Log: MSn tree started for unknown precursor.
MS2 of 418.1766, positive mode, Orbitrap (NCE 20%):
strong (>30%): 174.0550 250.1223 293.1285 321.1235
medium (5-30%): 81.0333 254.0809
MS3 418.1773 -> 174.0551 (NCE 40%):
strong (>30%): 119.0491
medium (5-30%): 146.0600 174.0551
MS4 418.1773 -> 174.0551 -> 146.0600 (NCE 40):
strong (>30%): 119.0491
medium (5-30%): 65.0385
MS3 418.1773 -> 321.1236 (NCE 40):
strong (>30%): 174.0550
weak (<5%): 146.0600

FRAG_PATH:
C24H24N3O4+ -(C14H16N2O2)-> C10H8NO2+ -(CO)-> C9H8NO+
C24H24N3O4+ -(C5H7NO)-> C19H17N2O3+
{"adduct": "[M+H]+", "formula": "C24H23N3O4", "smiles": "c12cc(OC)ccc1cc(C(=O)NC(Cc1ccccc1)C(=O)NCc1ccco1)[nH]2"}
